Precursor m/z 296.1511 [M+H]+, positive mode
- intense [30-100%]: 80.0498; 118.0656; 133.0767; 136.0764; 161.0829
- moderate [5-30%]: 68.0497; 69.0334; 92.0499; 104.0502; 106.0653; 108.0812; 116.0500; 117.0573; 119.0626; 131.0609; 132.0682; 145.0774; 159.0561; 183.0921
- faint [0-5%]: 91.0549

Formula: C16H17N5O
Precursor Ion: C16H18N5O+
Fragments: 161.0829 C8H9N4+, 136.0764 C8H10NO+, 133.0767 C8H9N2+, 131.0609 C8H7N2+, 118.0656 C8H8N+, 117.0573 C8H7N+, 116.0500 C8H6N+, 80.0498 C5H6N+
Groups: amide, benzene ring
Smiles: O=C(CCCn1cccc1)Nc1ccccc1-n1ccnn1
Instrument: Bruker timsTOF Pro 2
Collision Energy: 40 eV
Ccs: 160.6
